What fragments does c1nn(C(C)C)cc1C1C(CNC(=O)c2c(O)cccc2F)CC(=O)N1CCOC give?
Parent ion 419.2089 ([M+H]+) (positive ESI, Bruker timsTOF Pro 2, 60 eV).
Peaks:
80.0502 11
81.0458 13
92.0502 10
94.0656 11 C6H8N+
96.0450 11
104.0502 17
105.0459 7
107.0611 48
119.0609 100 C7H7N2+
121.0768 22
124.0762 7 C7H10NO+
135.0560 11
139.0194 32 C7H4FO2+
145.0774 7
147.0560 36
149.1081 12
154.0870 29
161.1078 28 C10H13N2+
162.1047 10
190.0981 19
CCS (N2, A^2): 197.8
